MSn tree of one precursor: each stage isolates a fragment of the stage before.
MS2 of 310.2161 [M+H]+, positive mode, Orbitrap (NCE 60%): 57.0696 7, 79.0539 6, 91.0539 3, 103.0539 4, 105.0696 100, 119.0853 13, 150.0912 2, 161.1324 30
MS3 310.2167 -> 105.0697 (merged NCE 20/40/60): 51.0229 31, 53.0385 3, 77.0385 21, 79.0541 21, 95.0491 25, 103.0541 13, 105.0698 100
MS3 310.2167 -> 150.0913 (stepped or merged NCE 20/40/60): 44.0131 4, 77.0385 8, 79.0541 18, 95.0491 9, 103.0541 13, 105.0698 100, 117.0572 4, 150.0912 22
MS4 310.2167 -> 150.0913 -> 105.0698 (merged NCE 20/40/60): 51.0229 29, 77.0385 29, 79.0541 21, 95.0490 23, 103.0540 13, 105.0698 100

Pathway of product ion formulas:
C21H28NO+ -(C13H19NO)-> C8H9+
C21H28NO+ -(C12H16)-> C9H12NO+ -(CH3NO)-> C8H9+
{"formula": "C21H27NO", "smiles": "CC(C)Cc1ccc(C(C)C(=O)NC(C)c2ccccc2)cc1"}
